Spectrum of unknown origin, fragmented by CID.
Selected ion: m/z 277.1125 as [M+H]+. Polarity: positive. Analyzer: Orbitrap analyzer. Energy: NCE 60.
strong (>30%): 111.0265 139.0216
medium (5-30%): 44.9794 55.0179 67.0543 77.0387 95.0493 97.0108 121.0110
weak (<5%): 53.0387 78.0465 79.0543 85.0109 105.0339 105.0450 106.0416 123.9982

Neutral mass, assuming [M+H]+: 277.1125 - 1.0073 = 276.1052 Da.
Candidates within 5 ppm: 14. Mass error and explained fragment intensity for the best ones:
C10H17FN4O2S -1.5 ppm, 100%
C13H16N4OS +2.7 ppm, 100%
C11H21N2O2PS -3.3 ppm, 100%
C12H21ClN2OS -3.9 ppm, 96%
C11H18FN2O3P +4.8 ppm, 28%
Coverage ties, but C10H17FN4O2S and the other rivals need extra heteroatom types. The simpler C13H16N4OS is right (+2.7 ppm; RDBE 8).
Annotated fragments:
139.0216 C7H7OS+, loss of C6H10N4
121.0110 C7H5S+, loss of C6H12N4O
111.0265 C6H7S+, loss of C7H10N4O
97.0108 C5H5S+, loss of C8H12N4O
Rough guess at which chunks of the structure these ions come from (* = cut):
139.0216 *C(=O)c1sccc1CC
111.0265 *c1sccc1CC
97.0108 *Cc1ccsc1*
These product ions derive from CCc1ccsc1C(=O)Nc1nnc(C)n1C1CC1, molecular formula C13H16N4OS.
